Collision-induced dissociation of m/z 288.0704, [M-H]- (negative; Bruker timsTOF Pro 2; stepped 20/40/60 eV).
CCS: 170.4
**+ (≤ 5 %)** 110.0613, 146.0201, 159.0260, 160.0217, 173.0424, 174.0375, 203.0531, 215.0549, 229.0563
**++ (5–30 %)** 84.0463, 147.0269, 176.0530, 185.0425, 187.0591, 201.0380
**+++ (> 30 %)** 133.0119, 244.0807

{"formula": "C15H15NO3S", "smiles": "CN(Cc1csc2ccccc12)C(=O)C1(C(=O)O)CC1"}
